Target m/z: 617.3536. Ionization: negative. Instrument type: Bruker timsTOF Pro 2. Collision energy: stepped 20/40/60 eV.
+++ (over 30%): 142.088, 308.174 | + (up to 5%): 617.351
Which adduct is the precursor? [2M-H]-. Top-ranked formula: C14H23N5O3. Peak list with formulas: 308.174 C14H22N5O3-, 142.088 C7H12NO2-. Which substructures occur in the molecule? carboxylic acid; urea; piperidine. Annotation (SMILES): c1(CC)nncn1CCNC(=O)N1CCC(C)(C(=O)O)CC1.
